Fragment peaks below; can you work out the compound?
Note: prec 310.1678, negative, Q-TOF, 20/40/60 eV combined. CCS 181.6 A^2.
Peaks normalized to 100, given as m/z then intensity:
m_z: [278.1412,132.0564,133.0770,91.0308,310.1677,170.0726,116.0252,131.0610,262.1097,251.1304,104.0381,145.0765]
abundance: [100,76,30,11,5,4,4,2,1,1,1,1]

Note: [M-H]- assumed; M = 310.1678 + 1.0073 = 311.1751 Da.
Accurate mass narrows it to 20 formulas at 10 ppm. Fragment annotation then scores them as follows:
C17H21N5O +1.5 ppm, 99%
C14H22FN5O2 -2.2 ppm, 97%
C15H26N3O2P -3.8 ppm, 98%
Equal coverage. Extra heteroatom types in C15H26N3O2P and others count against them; C17H21N5O stands (+1.5 ppm, RDBE 10).
Sub-formulas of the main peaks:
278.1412 C16H16N5-, loss of methanol (CH4O)
170.0726 C10H8N3-, loss of C7H12N2O
133.0770 C8H9N2-, loss of C9H11N3O
132.0564 C7H6N3-, loss of C10H14N2O
91.0308 C5H3N2-, loss of C12H17N3O
Explained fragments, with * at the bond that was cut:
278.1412 *C1CC(c2nc(C)c(C)[nH]2)N(c2ccc(C#N)c(C)n2)C1
132.0564 *N(*)c1ccc(C#N)c(C)n1
Output: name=6-[(2S,4R)-2-(4,5-dimethyl-1H-imidazol-2-yl)-4-methoxypyrrolidin-1-yl]-2-methylpyridine-3-carbonitrile; formula=C17H21N5O; smiles=COC1CC(c2nc(C)c(C)[nH]2)N(c2ccc(C#N)c(C)n2)C1
